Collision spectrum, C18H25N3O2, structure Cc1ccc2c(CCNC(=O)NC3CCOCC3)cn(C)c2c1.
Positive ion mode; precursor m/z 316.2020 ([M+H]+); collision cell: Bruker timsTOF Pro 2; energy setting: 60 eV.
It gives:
91.0550 5
115.0549 4
116.0627 4
128.0592 3
129.0683 6
131.0733 4
131.0861 5
142.0657 4
144.0817 6
145.0898 4
156.0814 38
157.0893 100
170.0971 3
171.1052 6
172.1127 30
CCS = 169.9
